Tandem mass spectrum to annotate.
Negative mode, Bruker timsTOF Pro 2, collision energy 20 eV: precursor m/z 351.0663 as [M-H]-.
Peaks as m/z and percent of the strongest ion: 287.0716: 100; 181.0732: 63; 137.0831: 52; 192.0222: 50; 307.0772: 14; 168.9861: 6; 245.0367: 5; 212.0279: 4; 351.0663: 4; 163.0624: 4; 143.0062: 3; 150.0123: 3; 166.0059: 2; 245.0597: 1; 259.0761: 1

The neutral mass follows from [M-H]- as 351.0663 + 1.0073 = 352.0736 Da.
Accurate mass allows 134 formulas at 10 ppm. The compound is C15H14ClFN4O3 (-0.8 ppm, 10 rings plus double bonds).
Diagnostic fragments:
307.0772 C14H13ClFN4O-, loss of carbon dioxide (CO2)
192.0222 C10H7ClNO-, loss of C5H6FN3O2
181.0732 C7H9N4O2-, loss of C8H4ClFO
168.9861 C8H3ClFO-, loss of C7H10N4O2
137.0831 C6H9N4-, loss of C9H4ClFO3
Verdict: 7-[2-(2-chloro-6-fluorophenyl)acetyl]-3-methyl-5H,6H,7H,8H-[1,2,4]triazolo[4,3-a]pyrazine-6-carboxylic acid, formula C15H14ClFN4O3, SMILES Cc1nnc2n1CC(C(=O)O)N(C(=O)Cc1c(F)cccc1Cl)C2.
Heads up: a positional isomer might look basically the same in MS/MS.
